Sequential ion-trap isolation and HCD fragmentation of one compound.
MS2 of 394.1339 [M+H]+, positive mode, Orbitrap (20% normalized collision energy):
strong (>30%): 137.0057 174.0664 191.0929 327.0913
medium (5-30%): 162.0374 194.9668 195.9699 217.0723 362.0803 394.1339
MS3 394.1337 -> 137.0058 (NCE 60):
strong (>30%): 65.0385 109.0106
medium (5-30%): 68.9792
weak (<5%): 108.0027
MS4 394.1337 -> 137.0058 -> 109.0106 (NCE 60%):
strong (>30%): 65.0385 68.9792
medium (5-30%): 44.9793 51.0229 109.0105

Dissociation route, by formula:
C20H20N5O2S+ -(C13H15N5O)-> C7H5OS+ -(CO)-> C6H5S+
Q: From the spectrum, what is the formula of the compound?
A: C20H19N5O2S
Q: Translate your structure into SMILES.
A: c1cccnc1-c1noc(CCNC(=O)CC(c2ccsc2)n2cccc2)n1
